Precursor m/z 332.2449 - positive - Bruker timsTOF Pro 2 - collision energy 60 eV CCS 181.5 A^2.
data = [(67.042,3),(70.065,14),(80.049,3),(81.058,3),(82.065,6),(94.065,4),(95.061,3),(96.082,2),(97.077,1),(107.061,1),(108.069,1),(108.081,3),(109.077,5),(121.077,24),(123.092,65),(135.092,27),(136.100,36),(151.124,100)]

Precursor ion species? [M+H]+. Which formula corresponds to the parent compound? C18H29N5O. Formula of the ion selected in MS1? C18H30N5O+. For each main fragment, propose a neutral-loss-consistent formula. 151.124 C9H15N2+; 136.100 C8H12N2+; 135.092 C8H11N2+; 123.092 C7H11N2+; 121.077 C7H9N2+. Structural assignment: CCc1nn(C)c(CC)c1CNC1CCCOC1c1nccn1C. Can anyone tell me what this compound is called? (2S,3S)-N-[(3,5-diethyl-1-methyl-1H-pyrazol-4-yl)methyl]-2-(1-methyl-1H-imidazol-2-yl)oxan-3-amine.
